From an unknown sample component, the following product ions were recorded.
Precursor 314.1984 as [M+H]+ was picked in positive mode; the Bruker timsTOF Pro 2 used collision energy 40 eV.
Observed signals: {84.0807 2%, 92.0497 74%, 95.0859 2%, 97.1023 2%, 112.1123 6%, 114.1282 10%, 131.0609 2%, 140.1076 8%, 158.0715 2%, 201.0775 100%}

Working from [M+H]+: M = 314.1984 - 1.0073 = 313.1911 Da.
Against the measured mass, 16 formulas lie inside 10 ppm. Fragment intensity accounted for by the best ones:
C15H28N3O2P -2.5 ppm, 98%
C17H23N5O +2.8 ppm, 100%
C16H28ClN3O -3.1 ppm, 98%
C17H31NS2 +4.3 ppm, 95%
C16H27NO5 +7.0 ppm, 98%
Fragment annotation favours C17H23N5O, with a +2.8 ppm error and RDBE of 9.
Fragment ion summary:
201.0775 C10H9N4O+, loss of C7H15N
140.1076 C8H14NO+, loss of C9H10N4
114.1282 C7H16N+, loss of C10H8N4O
112.1123 C7H14N+, loss of C10H10N4O
92.0497 C6H6N+, loss of C11H18N4O
Assign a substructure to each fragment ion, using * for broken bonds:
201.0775 *C(=O)Nc1ccnn1Cc1ccccn1
140.1076 *C(=O)N1CCCCCCC1
114.1282 *N1CCCCCCC1
112.1123 *N1CCCCCCC1
Verdict: O=C(Nc1ccnn1Cc1ccccn1)N1CCCCCCC1 (formula C17H23N5O).
